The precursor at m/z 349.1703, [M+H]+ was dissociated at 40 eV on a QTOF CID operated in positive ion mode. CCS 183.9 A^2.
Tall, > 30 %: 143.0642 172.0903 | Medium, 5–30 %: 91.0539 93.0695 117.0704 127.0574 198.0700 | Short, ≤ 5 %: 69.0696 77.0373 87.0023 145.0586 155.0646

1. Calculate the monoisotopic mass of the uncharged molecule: 348.1620
2. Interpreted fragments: 172.0903 C7H14N3S+; 143.0642 C6H11N2S+; 91.0539 C7H7+
3. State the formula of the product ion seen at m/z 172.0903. C7H14N3S+
4. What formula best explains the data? C17H24N4O2S
5. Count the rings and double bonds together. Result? 8
6. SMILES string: CC(C)(C)c1nnc(CNC(=O)NC(CO)Cc2ccccc2)s1
